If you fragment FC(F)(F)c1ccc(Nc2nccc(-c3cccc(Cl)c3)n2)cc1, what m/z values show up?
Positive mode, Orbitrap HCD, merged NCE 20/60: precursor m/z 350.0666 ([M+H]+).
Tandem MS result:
| m/z | rel. int. |
|---|---|
| 102.0462 | 65 |
| 137.0152 | 336 |
| 138.0105 | 73 |
| 142.0462 | 47 |
| 145.0259 | 35 |
| 162.0105 | 109 |
| 164.0265 | 34 |
| 172.0369 | 51 |
| 186.0526 | 88 |
| 187.0479 | 75 |
| 189.0216 | 368 |
| 213.0637 | 153 |
| 218.0528 | 379 |
| 238.0591 | 42 |
| 280.0644 | 167 |
| 314.0909 | 51 |
| 330.0610 | 138 |
| 350.0668 | 999 |
